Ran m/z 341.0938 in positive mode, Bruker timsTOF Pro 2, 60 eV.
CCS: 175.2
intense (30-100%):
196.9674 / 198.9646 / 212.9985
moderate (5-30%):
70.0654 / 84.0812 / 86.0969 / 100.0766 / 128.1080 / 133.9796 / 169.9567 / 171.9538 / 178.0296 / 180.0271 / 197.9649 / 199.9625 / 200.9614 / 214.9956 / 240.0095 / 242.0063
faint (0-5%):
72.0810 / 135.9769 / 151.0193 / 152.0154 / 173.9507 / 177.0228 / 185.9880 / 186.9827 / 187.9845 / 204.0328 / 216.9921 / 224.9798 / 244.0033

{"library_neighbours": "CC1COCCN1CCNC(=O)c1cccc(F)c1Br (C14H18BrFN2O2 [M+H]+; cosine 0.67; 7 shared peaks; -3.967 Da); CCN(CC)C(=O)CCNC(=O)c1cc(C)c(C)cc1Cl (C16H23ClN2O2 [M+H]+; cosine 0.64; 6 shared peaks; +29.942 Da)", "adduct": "[M+H]+", "formula": "C15H18Cl2N4O", "precursor_ion": "C15H19Cl2N4O+", "groups": "tertiary amine; benzene ring; aryl chloride", "smiles": "Clc1cc2ncc(NCCN3CCCOCC3)nc2cc1Cl"}
